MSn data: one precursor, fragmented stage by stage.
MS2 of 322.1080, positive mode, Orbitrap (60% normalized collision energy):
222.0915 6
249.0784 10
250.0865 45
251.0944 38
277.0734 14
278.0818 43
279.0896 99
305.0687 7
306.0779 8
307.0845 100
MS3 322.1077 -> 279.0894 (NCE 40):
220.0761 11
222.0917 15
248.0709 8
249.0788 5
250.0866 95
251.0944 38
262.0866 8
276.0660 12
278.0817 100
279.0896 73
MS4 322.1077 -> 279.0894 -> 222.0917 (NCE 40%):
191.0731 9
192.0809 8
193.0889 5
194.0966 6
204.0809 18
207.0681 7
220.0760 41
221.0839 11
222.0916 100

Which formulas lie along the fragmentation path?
C19H16NO4+ -(C2H3O)-> C17H13NO3+ -(C2HO2)-> C15H12NO+
Question: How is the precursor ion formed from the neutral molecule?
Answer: [M]+
Question: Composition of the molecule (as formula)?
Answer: C19H16NO4+
Question: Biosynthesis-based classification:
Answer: Alkaloids / Tyrosine alkaloids / Protoberberine alkaloids
Question: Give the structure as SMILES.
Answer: COc1cc2c(cc1O)CC[n+]1cc3c4c(ccc3cc1-2)OCO4
Question: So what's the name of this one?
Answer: Groenlandicine
Question: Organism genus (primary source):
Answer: Coptis
